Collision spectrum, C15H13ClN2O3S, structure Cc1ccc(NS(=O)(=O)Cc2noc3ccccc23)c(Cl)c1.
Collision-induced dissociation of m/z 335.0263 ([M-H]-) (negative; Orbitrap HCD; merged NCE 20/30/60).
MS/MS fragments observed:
- Short [≤ 5 %]: 90.0343 [C6H4N-]; 103.0421 [C7H5N-]; 104.0499 [C7H6N-]; 148.0397; 235.0867
- Medium [5–30 %]: 120.0448 [C7H6NO-]; 130.0291 [C8H4NO-]; 168.0213; 202.9804; 259.0633; 287.0583
- Tall [> 30 %]: 118.0292 [C7H4NO-]; 139.0187; 140.0265 [C7H7ClN-]; 271.0633; 335.0254 [C15H12ClN2O3S-]
